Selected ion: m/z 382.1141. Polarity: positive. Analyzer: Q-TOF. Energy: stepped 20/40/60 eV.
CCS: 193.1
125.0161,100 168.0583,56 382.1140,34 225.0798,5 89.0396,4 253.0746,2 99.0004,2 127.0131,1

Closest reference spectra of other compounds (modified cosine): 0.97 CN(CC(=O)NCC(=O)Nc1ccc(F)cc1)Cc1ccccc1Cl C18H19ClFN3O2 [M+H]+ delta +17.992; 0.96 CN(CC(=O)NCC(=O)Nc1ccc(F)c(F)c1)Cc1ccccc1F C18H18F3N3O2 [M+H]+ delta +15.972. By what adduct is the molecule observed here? [M+H]+. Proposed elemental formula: C18H18ClF2N3O2. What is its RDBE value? 10. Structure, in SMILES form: CN(CC(=O)NCC(=O)Nc1ccc(F)c(F)c1)Cc1ccccc1Cl.
